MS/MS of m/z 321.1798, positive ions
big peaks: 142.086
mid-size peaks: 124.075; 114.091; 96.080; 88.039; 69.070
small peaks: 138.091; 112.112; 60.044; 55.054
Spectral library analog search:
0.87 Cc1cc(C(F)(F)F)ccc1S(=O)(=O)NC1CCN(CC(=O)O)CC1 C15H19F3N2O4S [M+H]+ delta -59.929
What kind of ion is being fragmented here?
[M+H]+
What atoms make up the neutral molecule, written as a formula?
C17H24N2O4
Parent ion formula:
C17H25N2O4+
Exercise: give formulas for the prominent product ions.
142.086 C7H12NO2+; 124.075 C7H10NO+; 114.091 C6H12NO+; 112.112 C7H14N+; 96.080 C6H10N+; 88.039 C3H6NO2+; 69.070 C5H9+; 55.054 C4H7+
Candidate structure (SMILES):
CCOc1ccc(NC(=O)CC(C(=O)O)N2CCCCC2)cc1
Instrument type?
Orbitrap ID-X
Energy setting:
NCE 60%
